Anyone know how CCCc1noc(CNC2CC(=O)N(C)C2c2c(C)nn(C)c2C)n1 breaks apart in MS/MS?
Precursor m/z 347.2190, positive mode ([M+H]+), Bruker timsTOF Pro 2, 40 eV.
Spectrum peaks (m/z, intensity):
BEGIN PEAKS
204.1139 = 44 C11H14N3O+
176.1190 = 54 C10H14N3+
162.1032 = 29 C9H12N3+
149.1079 = 21 C9H13N2+
147.0924 = 29 C9H11N2+
125.0715 = 100 C6H9N2O+
123.0925 = 77 C7H11N2+
96.0452 = 20 C5H6NO+
END PEAKS
CCS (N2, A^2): 180.6
